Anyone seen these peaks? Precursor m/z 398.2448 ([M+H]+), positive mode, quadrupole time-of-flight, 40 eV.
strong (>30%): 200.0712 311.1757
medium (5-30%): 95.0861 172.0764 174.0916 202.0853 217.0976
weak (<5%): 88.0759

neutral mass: 397.2365
fragments: 311.1757 C19H23N2O2+; 217.0976 C12H13N2O2+; 202.0853 C12H12NO2+; 200.0712 C12H10NO2+; 172.0764 C11H10NO+
neutral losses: C4H9NO (morpholine) to 311.1757
formula: C23H31N3O3
rdbe: 10
groups: amide, methoxy, tertiary amine, benzene ring, pyridine, morpholine
smiles: O1CCN(C2(CNC(=O)c3cc4cc(OC)ccc4nc3C)CCCCC2)CC1
